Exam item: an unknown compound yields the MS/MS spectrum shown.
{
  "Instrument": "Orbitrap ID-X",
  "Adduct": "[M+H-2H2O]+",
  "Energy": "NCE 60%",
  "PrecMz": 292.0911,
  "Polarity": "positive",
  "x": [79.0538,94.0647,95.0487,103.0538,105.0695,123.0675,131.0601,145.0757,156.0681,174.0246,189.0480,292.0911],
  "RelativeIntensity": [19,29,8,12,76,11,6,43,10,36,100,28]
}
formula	C17H17N3O2S
groups	amide; alcohol; benzene ring; thiazole
smiles	Cn1cccc1C(O)CNC(=O)c1csc(-c2ccccc2)n1
